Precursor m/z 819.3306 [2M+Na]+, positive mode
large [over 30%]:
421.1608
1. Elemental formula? C19H22N6O4
2. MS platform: Bruker timsTOF Pro 2
3. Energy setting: 40 eV
4. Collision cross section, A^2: 271.9
